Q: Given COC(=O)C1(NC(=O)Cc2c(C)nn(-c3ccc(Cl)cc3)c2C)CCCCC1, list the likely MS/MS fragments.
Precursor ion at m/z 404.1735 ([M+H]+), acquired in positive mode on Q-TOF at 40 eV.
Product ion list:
strong (>30%): 219.0691 [C12H12ClN2+]
medium (5-30%): 98.0969 [C6H12N+] 247.0636 [C13H12ClN2O+] 344.1528 [C19H23ClN3O+] 404.1743 [C21H27ClN3O3+]
weak (<5%): 81.0700 [C6H9+] 264.0901 [C13H15ClN3O+]
CCS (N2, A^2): 204.3
